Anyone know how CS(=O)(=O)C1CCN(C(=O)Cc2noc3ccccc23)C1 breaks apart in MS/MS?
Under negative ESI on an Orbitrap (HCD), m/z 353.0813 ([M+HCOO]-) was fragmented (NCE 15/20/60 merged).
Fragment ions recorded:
'44.998': 100
'63.962': 7
'78.986': 10
'175.052': 4
'307.076': 36
